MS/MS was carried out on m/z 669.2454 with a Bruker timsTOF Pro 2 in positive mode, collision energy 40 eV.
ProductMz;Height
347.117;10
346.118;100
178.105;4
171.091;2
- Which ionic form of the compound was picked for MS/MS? [2M+Na]+
- Molecule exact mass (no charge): 323.1270
- Which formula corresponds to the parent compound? C18H17N3O3
- Tentative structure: COCc1nnc(-c2cccc(C(=O)N(C)c3ccccc3)c2)o1
